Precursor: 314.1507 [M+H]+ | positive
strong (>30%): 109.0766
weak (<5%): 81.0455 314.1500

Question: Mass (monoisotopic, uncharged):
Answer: 313.1426
Question: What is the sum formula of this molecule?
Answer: C17H19N3O3
Question: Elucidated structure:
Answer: CCn1cc(CN(C)Cc2c(C(=O)O)oc3ccccc23)cn1
Question: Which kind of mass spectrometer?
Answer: Bruker timsTOF Pro 2
Question: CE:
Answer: 20 eV
Question: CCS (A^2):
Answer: 173.4
